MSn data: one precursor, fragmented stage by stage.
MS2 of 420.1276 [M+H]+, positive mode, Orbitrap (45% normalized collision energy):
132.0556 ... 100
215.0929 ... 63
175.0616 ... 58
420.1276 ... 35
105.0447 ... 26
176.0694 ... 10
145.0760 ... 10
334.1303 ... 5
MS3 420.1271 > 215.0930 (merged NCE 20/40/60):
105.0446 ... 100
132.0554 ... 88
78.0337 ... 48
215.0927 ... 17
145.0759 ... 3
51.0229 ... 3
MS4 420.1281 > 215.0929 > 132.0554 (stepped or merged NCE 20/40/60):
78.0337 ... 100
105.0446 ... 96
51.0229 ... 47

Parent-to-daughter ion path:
C19H17F3N5O3+ -(C8H6F3NO2)-> C11H11N4O+ -(C4H5NO)-> C7H6N3+
{"formula": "C19H16F3N5O3", "smiles": "c1ncccc1-c1nn(CC(=O)Nc2ccc(OC(F)(F)F)cc2)c(=O)n1C1CC1"}
